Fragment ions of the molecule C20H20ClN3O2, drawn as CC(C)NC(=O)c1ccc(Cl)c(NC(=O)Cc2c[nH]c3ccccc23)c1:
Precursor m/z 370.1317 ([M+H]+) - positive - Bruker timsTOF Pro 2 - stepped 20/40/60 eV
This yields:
+ 0-5%:
77.039	128.027	219.092	220.099	247.087
++ 5-30%:
103.055	213.080	275.082	311.059	370.132
+++ 30-100%:
130.066
